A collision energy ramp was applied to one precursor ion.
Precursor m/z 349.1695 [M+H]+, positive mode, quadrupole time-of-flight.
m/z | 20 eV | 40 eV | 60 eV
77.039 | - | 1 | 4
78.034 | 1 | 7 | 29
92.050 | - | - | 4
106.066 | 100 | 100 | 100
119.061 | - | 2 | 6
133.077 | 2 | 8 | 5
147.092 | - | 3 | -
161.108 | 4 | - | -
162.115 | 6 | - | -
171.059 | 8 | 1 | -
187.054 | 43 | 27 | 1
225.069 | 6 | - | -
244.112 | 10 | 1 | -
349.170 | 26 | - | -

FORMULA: C17H24N4O2S
SMILES: C1CC1N(C(C)c1ccccn1)S(=O)(=O)c1c(C)nn(CC)c1C
